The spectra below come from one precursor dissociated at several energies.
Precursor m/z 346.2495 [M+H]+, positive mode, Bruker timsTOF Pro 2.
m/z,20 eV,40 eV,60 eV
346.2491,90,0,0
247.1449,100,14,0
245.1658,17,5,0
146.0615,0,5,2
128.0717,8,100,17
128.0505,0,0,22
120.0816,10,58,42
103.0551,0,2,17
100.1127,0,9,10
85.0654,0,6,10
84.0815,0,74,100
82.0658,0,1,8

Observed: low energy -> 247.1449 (C14H19N2O2+) base peak; high energy -> 84.0815 (C5H10N+) base peak.
{"formula": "C20H31N3O2", "smiles": "CC1CCN(C(CNC(=O)N2CCCC(O)C2)c2ccccc2)CC1"}
